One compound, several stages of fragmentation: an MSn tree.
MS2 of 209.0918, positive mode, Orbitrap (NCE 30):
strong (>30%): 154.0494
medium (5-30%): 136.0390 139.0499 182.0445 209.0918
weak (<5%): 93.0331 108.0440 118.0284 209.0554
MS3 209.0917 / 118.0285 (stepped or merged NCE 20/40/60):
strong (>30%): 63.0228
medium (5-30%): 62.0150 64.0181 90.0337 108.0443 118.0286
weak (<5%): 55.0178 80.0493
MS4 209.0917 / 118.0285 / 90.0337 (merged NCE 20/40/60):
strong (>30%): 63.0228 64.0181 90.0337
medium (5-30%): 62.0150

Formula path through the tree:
C10H13N2O3+, minus C3H9NO2 gives C7H4NO+, minus CO gives C6H4N+
Q: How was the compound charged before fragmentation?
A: [M+H]+
Q: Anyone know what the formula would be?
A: C10H12N2O3
Q: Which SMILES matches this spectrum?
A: Cc1nc(C(=O)N(C)C)ccc1C(=O)O
Q: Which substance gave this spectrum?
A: 6-(dimethylcarbamoyl)-2-methylpyridine-3-carboxylic acid
